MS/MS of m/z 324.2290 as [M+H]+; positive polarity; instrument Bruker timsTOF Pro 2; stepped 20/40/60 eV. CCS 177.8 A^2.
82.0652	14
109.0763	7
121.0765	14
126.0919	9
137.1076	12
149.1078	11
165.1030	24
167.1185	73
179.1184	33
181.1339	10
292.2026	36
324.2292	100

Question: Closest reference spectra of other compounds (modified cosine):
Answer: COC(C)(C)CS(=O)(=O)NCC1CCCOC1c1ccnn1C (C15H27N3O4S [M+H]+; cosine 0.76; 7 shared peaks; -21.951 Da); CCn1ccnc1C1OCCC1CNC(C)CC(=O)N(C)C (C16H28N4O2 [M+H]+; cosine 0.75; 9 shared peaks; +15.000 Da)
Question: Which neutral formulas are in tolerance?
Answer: C17H29N3O3 (+2.6 ppm), C16H34ClNO3 (-3.1 ppm), C15H26FN7 (-5.1 ppm), C14H33N3O3S (-7.9 ppm), C12H27F2N7O (-8.6 ppm); 15 CHNOPSFCl formulas within 10 ppm
Question: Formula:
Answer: C17H29N3O3
Question: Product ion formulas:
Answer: 292.2026 C16H26N3O2+, 179.1184 C10H15N2O+, 167.1185 C9H15N2O+, 165.1030 C9H13N2O+, 121.0765 C7H9N2+
Question: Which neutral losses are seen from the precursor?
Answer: CH4O (methanol) to 292.2026
Question: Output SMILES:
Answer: CCn1ccnc1C1OCCC1CNCC1(OC)CCOCC1
